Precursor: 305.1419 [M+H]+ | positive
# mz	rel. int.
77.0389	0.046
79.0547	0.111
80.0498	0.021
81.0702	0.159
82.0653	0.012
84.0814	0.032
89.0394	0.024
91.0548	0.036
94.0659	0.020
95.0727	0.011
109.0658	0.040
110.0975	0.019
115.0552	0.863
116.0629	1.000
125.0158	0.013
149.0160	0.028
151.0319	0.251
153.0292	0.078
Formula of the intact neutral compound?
C17H21ClN2O
Top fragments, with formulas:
151.0319 C9H8Cl+; 116.0629 C9H8+; 115.0552 C9H7+
Identify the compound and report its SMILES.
O=C(NC1CCc2c(Cl)cccc21)C1CC12CCNCC2
Instrument:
Bruker timsTOF Pro 2
Collision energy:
60 eV
CCS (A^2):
177.3
